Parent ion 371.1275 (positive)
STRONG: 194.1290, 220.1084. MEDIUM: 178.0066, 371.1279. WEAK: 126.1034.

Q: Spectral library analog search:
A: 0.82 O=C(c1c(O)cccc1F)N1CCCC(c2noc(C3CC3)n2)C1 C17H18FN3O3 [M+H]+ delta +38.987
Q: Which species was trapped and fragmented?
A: [M+H]+
Q: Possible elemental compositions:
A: C14H16F2N6O4 (+0.3 ppm), C19H19ClN4O2 (+1.5 ppm), C9H17ClF2N10O2 (+2.6 ppm), C12H18N8O4S (+8.2 ppm); 120 CHNOPSFCl formulas within 10 ppm
Q: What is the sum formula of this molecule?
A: C19H19ClN4O2
Q: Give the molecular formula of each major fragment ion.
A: 220.1084 C11H14N3O2+, 194.1290 C10H16N3O+, 178.0066 C9H5ClNO+
Q: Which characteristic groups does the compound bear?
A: amide; benzene ring; indole; piperidine; aryl chloride
Q: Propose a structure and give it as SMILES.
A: O=C(c1[nH]c2ccccc2c1Cl)N1CCCC(c2noc(C3CC3)n2)C1
Q: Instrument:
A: Bruker timsTOF Pro 2
Q: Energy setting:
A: 20 eV
Q: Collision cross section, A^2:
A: 187.2
